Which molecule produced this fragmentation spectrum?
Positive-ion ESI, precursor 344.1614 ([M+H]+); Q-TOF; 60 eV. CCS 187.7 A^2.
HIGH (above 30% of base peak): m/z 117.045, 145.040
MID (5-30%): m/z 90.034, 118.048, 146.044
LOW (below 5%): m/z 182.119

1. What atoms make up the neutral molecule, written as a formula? C18H21N3O4
2. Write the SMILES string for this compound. O=C(O)C1CCOC1C1CCN(C(=O)c2cc3cccnc3[nH]2)CC1
